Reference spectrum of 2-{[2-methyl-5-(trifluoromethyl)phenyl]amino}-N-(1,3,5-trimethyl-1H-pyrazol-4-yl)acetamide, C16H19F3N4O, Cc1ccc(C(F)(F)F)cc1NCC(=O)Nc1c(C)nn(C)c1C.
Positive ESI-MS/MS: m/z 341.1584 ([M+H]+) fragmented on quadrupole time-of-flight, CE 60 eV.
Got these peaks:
#Mass	rel. int. %	Annotation
80.050	22	C5H6N+
83.061	13
95.061	36
107.061	25
109.046	34
109.077	65
110.084	34	C6H10N2+
121.077	37
124.088	32
138.103	48
141.052	37
148.056	12
152.083	39	C7H10N3O+
159.043	47	C8H6F3+
168.062	13	C9H8F2N+
188.069	100	C9H9F3N+
Collision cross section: 178.7
